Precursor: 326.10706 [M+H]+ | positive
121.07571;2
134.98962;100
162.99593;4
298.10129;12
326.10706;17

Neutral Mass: 325.0997
Formula: C16H15N5OS
Fragments: 162.99593 C7H3N2OS+
Smiles: O=C(c1ccc2snnc2c1)N1CCN(c2ccccn2)CC1
Instrument: Orbitrap ID-X
Collision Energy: NCE 30
